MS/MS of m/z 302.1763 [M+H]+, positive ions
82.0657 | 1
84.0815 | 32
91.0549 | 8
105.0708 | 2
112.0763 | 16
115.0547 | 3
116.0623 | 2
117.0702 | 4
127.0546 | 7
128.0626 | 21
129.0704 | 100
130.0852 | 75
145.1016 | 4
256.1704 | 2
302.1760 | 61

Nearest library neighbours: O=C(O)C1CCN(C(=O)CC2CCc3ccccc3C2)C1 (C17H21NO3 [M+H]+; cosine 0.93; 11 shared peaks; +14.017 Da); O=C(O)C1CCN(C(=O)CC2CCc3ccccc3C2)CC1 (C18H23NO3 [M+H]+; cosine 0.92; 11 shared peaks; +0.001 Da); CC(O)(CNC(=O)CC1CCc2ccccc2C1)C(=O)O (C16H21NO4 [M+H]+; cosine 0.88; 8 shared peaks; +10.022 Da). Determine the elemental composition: C18H23NO3. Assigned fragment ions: 130.0852 C6H12NO2+, 129.0704 C10H9+, 128.0626 C10H8+, 127.0546 C10H7+, 117.0702 C9H9+, 112.0763 C6H10NO+, 91.0549 C7H7+, 84.0815 C5H10N+. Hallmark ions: 91.0549 = benzyl/tropylium. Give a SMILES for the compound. O=C(CC1CCc2ccccc2C1)N1CCC(C)(C(=O)O)C1. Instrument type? Bruker timsTOF Pro 2. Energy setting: stepped 20/40/60 eV.
